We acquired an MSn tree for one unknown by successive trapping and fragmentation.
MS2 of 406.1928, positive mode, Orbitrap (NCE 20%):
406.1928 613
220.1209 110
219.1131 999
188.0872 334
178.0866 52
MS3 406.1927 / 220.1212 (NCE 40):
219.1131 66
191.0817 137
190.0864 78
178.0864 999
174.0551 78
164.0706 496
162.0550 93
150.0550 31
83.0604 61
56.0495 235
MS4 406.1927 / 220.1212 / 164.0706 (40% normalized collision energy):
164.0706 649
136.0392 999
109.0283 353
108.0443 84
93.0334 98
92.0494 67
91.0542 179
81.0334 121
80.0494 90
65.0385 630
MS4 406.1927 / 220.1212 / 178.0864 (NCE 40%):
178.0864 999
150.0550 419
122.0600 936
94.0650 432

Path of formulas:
C24H25FN3O2+, minus C12H9FN gives C12H16N2O2+, minus C3H6N gives C9H10NO2+
C24H25FN3O2+, minus C12H9FN gives C12H16N2O2+, minus C2H4N gives C10H12NO2+
Adduct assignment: [M+H]+. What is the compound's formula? C24H24FN3O2. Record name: Adoprazine. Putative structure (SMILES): Fc1ccc(-c2cncc(CN3CCN(c4cccc5c4OCCO5)CC3)c2)cc1.
